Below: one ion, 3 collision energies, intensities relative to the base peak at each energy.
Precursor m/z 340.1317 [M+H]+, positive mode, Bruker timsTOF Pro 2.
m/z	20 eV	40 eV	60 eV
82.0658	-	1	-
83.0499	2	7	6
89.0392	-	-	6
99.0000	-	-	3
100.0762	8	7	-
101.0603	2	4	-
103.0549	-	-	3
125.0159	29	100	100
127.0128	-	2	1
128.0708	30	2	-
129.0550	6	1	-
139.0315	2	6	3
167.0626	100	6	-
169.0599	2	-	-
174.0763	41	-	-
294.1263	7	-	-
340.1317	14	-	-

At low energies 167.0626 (C10H12Cl+) dominates the spectrum; 125.0159 (C7H6Cl+) does so at high energies.
- Peak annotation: 174.0763 C7H12NO4+; 167.0626 C10H12Cl+; 128.0708 C6H10NO2+; 125.0159 C7H6Cl+
- What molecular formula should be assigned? C17H22ClNO4
- Suggested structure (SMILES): CC(C)C(NC(=O)C1CC(C)C(C(=O)O)O1)c1ccc(Cl)cc1
